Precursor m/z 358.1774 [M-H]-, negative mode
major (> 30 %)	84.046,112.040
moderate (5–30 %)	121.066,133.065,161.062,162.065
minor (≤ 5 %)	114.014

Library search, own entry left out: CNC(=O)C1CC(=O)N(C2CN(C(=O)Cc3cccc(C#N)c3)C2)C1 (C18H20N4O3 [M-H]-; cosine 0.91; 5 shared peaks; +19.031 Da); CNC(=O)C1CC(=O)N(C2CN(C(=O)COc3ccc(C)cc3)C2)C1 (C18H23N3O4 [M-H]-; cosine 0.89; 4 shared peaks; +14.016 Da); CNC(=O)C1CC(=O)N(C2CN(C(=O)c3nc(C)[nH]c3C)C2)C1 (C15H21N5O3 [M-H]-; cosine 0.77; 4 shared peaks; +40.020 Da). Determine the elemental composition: C19H25N3O4. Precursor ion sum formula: C19H24N3O4-. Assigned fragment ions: 121.066 C8H9O-; 112.040 C5H6NO2-; 84.046 C4H6NO-. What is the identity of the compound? 1-{1-[2-(3,5-dimethylphenoxy)acetyl]azetidin-3-yl}-N-methyl-5-oxopyrrolidine-3-carboxamide. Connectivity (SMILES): CNC(=O)C1CC(=O)N(C2CN(C(=O)COc3cc(C)cc(C)c3)C2)C1. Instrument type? Bruker timsTOF Pro 2. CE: 40 eV. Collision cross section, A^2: 185.8.
